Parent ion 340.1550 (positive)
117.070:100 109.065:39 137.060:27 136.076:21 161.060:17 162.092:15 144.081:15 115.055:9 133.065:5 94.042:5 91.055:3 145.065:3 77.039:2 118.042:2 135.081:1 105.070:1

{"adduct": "[M+H]+", "candidate_formulas": "C20H21NO4 (+2.0 ppm), C21H22FNS (+6.0 ppm), C9H22F4N5O2P (+8.8 ppm); 46 CHNOPSFCl formulas within 10 ppm", "formula": "C20H21NO4", "fragments": "161.060 C10H9O2+; 137.060 C8H9O2+; 136.076 C8H10NO+; 117.070 C9H9+; 109.065 C7H9O+", "diagnostic_ions": "91.055 = benzyl/tropylium", "groups": "carboxylic acid; amide; methoxy; benzene ring", "smiles": "c1ccc(C(CC(=O)O)NC(=O)C2CCc3ccccc32)cc1OC", "name": "3-[(2,3-dihydro-1H-inden-1-yl)formamido]-3-(3-methoxyphenyl)propanoic acid", "instrument": "Bruker timsTOF Pro 2", "collision_energy": "40 eV", "ccs": "178.5"}
